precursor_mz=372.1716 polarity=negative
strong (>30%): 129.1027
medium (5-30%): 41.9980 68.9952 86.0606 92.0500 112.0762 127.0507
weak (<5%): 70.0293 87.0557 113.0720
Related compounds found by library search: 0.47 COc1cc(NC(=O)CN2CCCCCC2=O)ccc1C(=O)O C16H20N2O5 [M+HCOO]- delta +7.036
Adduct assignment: [M-H]-
State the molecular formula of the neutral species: C20H24FN3O3
Interpret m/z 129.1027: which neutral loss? C14H10FNO2
Any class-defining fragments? 41.9980 = cyanate
Output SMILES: CCCNC(=O)C(C)NC(=O)NCc1cccc(Oc2ccccc2F)c1
Library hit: 2-[({[3-(2-fluorophenoxy)phenyl]methyl}carbamoyl)amino]-N-propylpropanamide
MS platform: Orbitrap ID-X
Which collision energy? NCE 60%
